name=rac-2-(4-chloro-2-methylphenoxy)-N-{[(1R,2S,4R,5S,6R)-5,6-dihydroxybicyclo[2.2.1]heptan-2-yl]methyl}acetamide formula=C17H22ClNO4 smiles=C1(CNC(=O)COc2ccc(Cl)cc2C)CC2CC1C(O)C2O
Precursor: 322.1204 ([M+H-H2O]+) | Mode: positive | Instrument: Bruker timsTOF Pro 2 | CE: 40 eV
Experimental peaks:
M/Z: 77.0383, 79.0540, 91.0549, 93.0699, 95.0860, 105.0702, 122.0968, 123.0807, 125.0158, 155.0262
rel. int.: 34, 35, 27, 62, 40, 37, 19, 13, 49, 100
Ion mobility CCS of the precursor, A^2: 179.3
